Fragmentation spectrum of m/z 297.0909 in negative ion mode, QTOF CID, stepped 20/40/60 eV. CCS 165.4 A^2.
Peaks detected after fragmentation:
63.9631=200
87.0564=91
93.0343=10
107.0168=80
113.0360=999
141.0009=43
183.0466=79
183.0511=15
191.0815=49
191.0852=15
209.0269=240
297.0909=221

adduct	[M-H]-
formula	C13H18N2O4S
smiles	CCCS(=O)(=O)c1ccccc1C(=O)NC(C)C(N)=O
